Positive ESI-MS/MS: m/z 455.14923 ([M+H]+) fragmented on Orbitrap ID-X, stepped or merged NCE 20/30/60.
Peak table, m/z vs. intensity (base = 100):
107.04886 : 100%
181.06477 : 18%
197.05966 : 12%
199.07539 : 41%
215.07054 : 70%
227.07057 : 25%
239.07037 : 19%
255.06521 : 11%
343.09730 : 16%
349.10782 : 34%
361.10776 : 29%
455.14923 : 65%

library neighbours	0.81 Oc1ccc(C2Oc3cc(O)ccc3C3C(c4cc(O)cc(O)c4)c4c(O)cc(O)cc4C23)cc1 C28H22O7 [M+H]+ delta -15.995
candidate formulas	C28H22O6 (+0.7 ppm), C16H25F2N4O7P (-2.1 ppm), C29H23FO2S (+3.7 ppm), C16H17F3N10O3 (-3.9 ppm), C19H27ClF3N2O3P (+4.3 ppm); 153 CHNOPSFCl formulas within 5 ppm
formula	C28H22O6
precursor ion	C28H23O6+
name	Epsilon-viniferin
smiles	Oc1ccc(C=Cc2cc(O)cc3c2C(c2cc(O)cc(O)c2)C(c2ccc(O)cc2)O3)cc1
reported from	Vitis vinifera, Gnetum parvifolium, Vitis heyneana, Gnetum latifolium and 39 more
